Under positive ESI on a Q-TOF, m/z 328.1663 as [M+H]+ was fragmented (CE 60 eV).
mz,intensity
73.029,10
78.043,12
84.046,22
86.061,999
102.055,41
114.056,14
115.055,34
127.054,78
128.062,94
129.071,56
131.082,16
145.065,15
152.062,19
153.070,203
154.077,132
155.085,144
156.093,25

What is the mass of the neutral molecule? 327.1583
Elemental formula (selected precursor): C18H22N3O3+
Assignment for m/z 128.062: C10H8+
Mass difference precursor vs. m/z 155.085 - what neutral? C6H11N3O3
Candidate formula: C18H21N3O3
Unsaturation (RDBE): 10
Groups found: amide, urea, benzene ring, morpholine
Top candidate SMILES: NC(=O)C1CN(C(=O)NCCc2cccc3ccccc23)CCO1
What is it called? N4-[2-(naphthalen-1-yl)ethyl]morpholine-2,4-dicarboxamide
